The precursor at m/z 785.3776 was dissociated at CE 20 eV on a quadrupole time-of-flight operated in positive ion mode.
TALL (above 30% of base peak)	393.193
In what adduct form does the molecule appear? [2M+H]+
MONOISOTOPIC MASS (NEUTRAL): 392.1848
Which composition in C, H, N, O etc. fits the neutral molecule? C22H24N4O3
Elemental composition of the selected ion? C44H49N8O6+
Unsaturation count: 13
